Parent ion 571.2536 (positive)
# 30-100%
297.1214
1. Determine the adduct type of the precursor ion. [2M+Na]+
2. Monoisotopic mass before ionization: 274.1317
3. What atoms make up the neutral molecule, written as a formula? C15H18N2O3
4. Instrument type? Bruker timsTOF Pro 2
5. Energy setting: 20/40/60 eV combined
6. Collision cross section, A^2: 230.9
